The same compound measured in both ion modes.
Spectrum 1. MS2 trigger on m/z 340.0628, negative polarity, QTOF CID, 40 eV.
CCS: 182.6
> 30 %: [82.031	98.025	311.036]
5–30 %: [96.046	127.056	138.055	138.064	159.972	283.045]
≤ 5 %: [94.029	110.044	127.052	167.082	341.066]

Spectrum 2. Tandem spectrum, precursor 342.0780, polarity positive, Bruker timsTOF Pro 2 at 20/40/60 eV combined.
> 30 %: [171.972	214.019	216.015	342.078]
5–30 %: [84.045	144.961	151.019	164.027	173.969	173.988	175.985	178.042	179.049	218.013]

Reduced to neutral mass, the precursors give 341.0701 from 340.0628 as [M-H]-; 341.0707 from 342.0780 as [M+H]+.
{"formula": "C15H17Cl2N3O2", "fragments": "from the [M-H]- precursor, 311.036 C14H13Cl2N2O2-, 159.972 C6H4Cl2N-, 98.025 C4H4NO2-, 96.046 C5H6NO-, 82.031 C4H4NO-", "smiles": "O=C1CC(C(=O)NC2CCN(c3ccc(Cl)cc3Cl)C2)CN1"}
